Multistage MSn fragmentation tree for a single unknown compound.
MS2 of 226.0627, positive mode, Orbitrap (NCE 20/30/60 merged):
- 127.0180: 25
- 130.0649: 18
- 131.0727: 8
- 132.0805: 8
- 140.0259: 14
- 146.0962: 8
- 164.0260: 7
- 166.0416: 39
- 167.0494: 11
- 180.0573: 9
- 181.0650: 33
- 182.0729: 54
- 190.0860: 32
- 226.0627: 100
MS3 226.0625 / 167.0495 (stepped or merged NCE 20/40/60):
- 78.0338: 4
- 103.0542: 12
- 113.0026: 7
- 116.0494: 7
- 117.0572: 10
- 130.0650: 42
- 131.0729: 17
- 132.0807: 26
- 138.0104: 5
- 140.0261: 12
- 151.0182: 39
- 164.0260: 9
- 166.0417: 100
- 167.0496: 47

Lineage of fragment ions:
C11H13ClNO2+, minus C2H3O2 gives C9H10ClN+
Question: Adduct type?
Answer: [M+H]+
Question: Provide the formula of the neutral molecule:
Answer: C11H12ClNO2
Question: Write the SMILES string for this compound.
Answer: CC1(C)C(C(=O)O)C1c1ccncc1Cl
